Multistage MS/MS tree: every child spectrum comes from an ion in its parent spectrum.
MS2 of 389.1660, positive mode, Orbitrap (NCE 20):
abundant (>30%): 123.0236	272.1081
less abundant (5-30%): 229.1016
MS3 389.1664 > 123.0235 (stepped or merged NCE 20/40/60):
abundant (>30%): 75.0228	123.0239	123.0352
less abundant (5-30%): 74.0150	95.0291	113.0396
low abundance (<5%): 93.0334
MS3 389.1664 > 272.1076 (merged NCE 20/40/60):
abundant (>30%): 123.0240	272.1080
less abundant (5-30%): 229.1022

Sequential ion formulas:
C24H22FN2O2+ -(C17H18N2O)-> C7H4FO+
C24H22FN2O2+ -(C8H7N)-> C16H15FNO2+
Fragmented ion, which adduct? [M+H]+. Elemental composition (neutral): C24H21FN2O2. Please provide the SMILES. COc1ccc(C(CNC(=O)c2ccccc2F)c2c[nH]c3ccccc23)cc1.
